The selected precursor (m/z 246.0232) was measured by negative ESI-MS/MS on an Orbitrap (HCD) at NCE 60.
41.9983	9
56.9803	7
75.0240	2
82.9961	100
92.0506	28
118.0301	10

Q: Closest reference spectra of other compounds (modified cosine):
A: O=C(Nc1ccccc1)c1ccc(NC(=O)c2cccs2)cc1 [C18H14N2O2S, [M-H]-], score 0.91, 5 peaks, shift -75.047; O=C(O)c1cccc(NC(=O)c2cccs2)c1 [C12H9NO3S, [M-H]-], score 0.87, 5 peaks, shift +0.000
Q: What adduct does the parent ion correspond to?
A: [M-H]-
Q: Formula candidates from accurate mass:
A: C12H9NO3S (+0.7 ppm), C5H15ClN3O2PS (-2.6 ppm), C6H10N5O2PS (+4.8 ppm); 13 CHNOPSFCl formulas within 5 ppm
Q: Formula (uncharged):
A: C12H9NO3S
Q: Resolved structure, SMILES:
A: c1(C(=O)O)ccc(NC(=O)c2cccs2)cc1
